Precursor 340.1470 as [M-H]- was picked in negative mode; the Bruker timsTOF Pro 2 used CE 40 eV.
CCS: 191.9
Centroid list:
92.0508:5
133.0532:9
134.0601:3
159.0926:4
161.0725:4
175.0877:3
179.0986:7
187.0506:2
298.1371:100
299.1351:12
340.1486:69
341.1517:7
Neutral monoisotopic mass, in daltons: 341.1540. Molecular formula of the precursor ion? C19H19FN3O2-. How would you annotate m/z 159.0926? C10H11N2-. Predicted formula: C19H20FN3O2. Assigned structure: CC(=O)Nc1ccc(C(=O)N2CCN(c3ccccc3F)CC2)cc1.
